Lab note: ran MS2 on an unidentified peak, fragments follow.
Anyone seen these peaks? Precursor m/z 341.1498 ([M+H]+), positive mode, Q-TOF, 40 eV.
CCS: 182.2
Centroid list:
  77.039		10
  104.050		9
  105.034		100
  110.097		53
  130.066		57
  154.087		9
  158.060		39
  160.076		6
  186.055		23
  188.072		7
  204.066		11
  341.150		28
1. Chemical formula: C19H20N2O4
2. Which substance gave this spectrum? 2-(4-methyl-2-phenyl-1,3-oxazole-5-carbonyl)-octahydrocyclopenta[c]pyrrole-1-carboxylic acid
3. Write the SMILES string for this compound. C1CCC2C1CN(C(=O)c1oc(-c3ccccc3)nc1C)C2C(=O)O
